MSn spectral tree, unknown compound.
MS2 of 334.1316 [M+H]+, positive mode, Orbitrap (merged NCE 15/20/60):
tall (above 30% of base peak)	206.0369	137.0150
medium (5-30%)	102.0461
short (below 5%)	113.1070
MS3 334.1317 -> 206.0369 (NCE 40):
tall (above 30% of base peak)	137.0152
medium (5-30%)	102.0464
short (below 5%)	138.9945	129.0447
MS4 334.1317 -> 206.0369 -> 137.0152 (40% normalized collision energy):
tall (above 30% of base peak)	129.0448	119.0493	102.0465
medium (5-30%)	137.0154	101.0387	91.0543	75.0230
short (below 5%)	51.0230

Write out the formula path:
C17H21ClN3O2+ -(C6H12N2O)-> C11H9ClNO+
Formula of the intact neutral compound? C17H20ClN3O2. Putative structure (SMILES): Cc1nc(CN2CC(=O)N(C)C(C)C2)oc1-c1ccc(Cl)cc1.
